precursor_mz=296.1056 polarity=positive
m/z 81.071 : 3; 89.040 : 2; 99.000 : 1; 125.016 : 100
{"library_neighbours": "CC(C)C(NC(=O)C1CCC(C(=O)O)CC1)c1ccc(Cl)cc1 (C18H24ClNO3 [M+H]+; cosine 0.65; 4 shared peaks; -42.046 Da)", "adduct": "[M+H]+", "neutral_mass": "295.0975", "formula": "C15H18ClNO3", "fragments": "125.016 C7H6Cl+; 81.071 C6H9+", "diagnostic_ions": "125.016 = chlorobenzyl", "smiles": "c1(CNC(=O)C2CCCC(C(=O)O)C2)ccccc1Cl", "instrument": "Bruker timsTOF Pro 2", "collision_energy": "40 eV", "ccs": "167.0"}
